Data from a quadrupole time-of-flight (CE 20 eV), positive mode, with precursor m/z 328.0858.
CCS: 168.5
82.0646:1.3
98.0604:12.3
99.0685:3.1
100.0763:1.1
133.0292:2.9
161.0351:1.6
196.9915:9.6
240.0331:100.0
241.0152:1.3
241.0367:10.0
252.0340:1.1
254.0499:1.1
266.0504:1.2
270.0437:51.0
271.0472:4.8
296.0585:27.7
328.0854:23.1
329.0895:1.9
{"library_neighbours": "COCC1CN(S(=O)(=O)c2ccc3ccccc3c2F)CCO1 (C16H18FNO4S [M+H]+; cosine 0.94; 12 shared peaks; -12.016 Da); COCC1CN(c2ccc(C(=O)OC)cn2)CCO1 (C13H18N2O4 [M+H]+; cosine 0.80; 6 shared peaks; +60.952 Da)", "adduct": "[M+H]+", "formula": "C14H17NO6S", "fragments": "296.0585 C13H14NO5S+; 270.0437 C11H12NO5S+; 240.0331 C10H10NO4S+; 196.9915 C8H5O4S+; 98.0604 C5H8NO+", "smiles": "COCC1CN(S(=O)(=O)c2ccc3c(c2)C(=O)OC3)CCO1", "name": "6-{[2-(methoxymethyl)morpholin-4-yl]sulfonyl}-1,3-dihydro-2-benzofuran-1-one"}
